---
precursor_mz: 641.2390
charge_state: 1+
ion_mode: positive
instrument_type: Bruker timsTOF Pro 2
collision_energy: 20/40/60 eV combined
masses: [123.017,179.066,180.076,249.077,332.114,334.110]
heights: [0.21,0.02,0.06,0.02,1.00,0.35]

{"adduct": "[2M+Na]+", "formula": "C15H20ClN3O2", "fragments": "180.076 C8H10N3O2+; 123.017 C3H4N2NaO2+", "smiles": "Clc1cccc(C(C)(C)NCC(=O)NC(=O)NC2CC2)c1"}
